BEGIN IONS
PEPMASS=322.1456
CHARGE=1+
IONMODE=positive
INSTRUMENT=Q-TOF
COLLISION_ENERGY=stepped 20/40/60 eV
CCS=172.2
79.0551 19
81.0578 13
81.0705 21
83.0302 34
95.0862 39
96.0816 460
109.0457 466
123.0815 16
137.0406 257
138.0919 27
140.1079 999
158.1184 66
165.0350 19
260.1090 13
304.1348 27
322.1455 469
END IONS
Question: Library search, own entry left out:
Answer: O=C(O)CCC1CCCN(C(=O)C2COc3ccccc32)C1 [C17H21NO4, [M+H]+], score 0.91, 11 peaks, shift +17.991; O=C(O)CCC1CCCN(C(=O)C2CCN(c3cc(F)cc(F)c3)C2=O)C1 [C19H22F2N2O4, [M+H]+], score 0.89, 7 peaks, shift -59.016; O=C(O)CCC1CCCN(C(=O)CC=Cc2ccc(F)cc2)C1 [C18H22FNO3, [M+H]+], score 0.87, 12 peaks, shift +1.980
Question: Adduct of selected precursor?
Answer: [M+H]+
Question: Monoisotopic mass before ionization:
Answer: 321.1376
Question: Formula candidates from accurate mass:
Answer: C18H16FN5 (-2.0 ppm), C17H20FNO4 (+2.1 ppm), C14H25Cl2N3O (+2.7 ppm); 36 CHNOPSFCl formulas within 10 ppm
Question: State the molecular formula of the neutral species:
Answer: C17H20FNO4
Question: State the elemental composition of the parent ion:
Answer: C17H21FNO4+
Question: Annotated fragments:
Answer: 158.1184 C8H16NO2+, 140.1079 C8H14NO+, 137.0406 C8H6FO+, 109.0457 C7H6F+, 96.0816 C6H10N+
Question: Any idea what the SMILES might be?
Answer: O=C(O)CCC1CCCN(C(=O)C2Cc3cc(F)ccc3O2)C1
